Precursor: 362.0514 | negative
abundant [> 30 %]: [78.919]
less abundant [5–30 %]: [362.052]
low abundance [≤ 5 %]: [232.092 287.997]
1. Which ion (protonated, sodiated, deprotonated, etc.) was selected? [M-H]-
2. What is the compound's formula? C16H18BrN3O2
3. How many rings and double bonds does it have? 9
4. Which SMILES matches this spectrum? COc1ccc(Br)cc1CN(C)C(=O)c1cc(C2CC2)[nH]n1
5. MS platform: Bruker timsTOF Pro 2
6. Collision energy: stepped 20/40/60 eV
7. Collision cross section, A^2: 181.6
